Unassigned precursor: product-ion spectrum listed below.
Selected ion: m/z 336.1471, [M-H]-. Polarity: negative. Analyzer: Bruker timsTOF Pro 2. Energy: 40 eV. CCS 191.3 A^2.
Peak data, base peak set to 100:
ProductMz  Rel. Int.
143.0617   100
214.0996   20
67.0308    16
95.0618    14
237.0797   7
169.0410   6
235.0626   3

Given [M-H]-, one obtains M = 336.1471 + 1.0073 = 337.1544 Da.
38 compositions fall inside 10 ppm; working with C18H19N5O2 (+1.5 ppm; RDBE 12).
Observed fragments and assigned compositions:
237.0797 C13H9N4O-, loss of C5H9NO
214.0996 C12H12N3O-, loss of C6H6N2O
169.0410 C10H5N2O-, loss of C8H13N3O
143.0617 C9H7N2-, loss of C9H11N3O2
95.0618 C5H7N2-, loss of C13H11N3O2
67.0308 C3H3N2-, loss of C15H15N3O2
Annotation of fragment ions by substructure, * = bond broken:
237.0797 *c1cc(NC(=O)c2cnn(*)c2)nc2ccccc12
214.0996 *Nc1cc(C(=O)NCC)c2ccccc2n1
143.0617 *Nc1cc(*)c2ccccc2n1
95.0618 *c1cnn(CC)c1
Note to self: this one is c1(C(=O)NCC)cc(NC(=O)c2cnn(CC)c2)nc2ccccc12, C18H19N5O2.
